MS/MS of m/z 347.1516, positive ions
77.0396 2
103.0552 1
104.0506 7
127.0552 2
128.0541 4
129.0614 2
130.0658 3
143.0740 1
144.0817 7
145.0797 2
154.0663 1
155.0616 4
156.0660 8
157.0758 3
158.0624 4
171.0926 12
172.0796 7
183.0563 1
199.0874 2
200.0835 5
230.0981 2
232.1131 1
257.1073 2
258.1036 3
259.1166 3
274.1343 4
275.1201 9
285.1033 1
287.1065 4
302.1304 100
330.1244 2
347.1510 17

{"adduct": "[M+H]+", "neutral_mass": "346.1430", "formula": "C20H18N4O2", "neutral_losses": "CH3NO (formamide (or NH3 + CO)) to 302.1304", "smiles": "CC(NC(=O)c1cnnc(-c2ccccc2)c1)(C(N)=O)c1ccccc1", "name": "2-phenyl-2-[(6-phenylpyridazin-4-yl)formamido]propanamide", "instrument": "Bruker timsTOF Pro 2", "collision_energy": "stepped 20/40/60 eV", "ccs": "189.7"}
